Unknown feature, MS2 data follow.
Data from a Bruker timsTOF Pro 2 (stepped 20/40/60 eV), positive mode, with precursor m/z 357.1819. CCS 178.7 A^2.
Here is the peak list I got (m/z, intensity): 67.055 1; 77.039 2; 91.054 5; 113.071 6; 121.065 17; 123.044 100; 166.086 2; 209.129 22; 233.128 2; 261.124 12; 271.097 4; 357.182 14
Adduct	[M+H]+
Neutral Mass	356.1736
Fragments	209.129 C11H17N2O2+, 123.044 C7H7O2+, 121.065 C8H9O+
Formula	C20H24N2O4
Rdbe	10
Groups	amide; methoxy; benzene ring; piperazine; furan
Smiles	COc1cccc(CC(=O)N2CCN(C(=O)c3oc(C)cc3C)CC2)c1
